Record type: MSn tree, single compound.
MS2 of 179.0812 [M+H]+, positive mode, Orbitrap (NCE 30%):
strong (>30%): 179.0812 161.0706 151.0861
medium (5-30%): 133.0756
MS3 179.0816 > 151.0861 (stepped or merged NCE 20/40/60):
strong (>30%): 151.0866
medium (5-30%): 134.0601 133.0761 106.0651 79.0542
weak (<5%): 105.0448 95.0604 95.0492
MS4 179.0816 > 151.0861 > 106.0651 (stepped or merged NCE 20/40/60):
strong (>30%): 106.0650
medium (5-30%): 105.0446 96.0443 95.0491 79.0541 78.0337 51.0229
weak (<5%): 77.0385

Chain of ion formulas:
C9H11N2O2+ -(CO)-> C8H11N2O+ -(CH3NO)-> C7H8N+
1. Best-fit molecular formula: C9H10N2O2
2. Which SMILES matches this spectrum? C(=O)(O)c1ccc2c(n1)CCCN2
